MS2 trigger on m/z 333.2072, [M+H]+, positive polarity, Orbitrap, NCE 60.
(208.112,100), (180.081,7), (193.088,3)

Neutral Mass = 332.2001
Candidate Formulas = C21H24N4 (-0.5 ppm), C11H22F2N10 (+0.7 ppm), C18H25FN4O (-4.0 ppm), C18H30F2OS (+4.2 ppm); 12 CHNOPSFCl formulas within 5 ppm
Formula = C21H24N4
Groups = secondary amine, benzene ring, indole, imidazole
Smiles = CCn1c2ccccc2c2cc(CNCCCn3ccnc3)ccc21
Name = N-[(9-ethyl-9H-carbazol-3-yl)methyl]-3-(1H-imidazol-1-yl)propan-1-amine
